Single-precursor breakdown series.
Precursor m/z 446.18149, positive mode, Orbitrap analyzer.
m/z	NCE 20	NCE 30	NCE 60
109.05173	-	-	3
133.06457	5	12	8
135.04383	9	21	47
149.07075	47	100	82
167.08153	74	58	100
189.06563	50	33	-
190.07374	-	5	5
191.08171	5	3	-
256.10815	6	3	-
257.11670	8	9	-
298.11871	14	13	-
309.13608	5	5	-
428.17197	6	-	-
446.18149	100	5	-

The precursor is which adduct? [M+H]+. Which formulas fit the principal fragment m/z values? 298.11871 C16H16N3O3+; 189.06563 C10H9N2O2+; 149.07075 C8H9N2O+; 135.04383 C8H7O2+. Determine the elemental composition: C24H23N5O4. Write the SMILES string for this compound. o1c(COc2ccc(NC(=O)c3n[nH]c4c3CCCC4)cc2)nnc1-c1ccc(OC)cc1.
